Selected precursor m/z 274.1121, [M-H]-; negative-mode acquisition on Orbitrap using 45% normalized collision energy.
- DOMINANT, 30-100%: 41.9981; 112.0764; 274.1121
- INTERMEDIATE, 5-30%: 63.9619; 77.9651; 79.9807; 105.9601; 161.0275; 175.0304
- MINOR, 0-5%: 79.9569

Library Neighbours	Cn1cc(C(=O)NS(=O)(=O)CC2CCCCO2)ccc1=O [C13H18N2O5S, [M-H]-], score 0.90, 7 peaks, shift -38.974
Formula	C12H21NO4S
Groups	amide; sulfonamide
Smiles	O=C(NS(=O)(=O)CC1CCCCO1)C1CCCC1
